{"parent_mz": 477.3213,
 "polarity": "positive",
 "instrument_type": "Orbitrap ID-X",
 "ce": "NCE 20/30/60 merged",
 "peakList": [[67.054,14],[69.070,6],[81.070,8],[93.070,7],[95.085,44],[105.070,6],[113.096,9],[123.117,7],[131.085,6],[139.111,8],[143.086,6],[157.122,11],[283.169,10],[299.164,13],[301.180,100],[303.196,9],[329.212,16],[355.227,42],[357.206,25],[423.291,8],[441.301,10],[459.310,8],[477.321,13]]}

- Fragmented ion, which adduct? [M+H-H2O]+
- What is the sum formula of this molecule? C28H46O7
- Propose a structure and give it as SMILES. CC(C)C(C)(O)CC(O)C(C)(O)C1CCC2(O)C3=CC(=O)C4CC(O)C(O)CC4(C)C3CCC12C
- Which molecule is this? Panuosterone
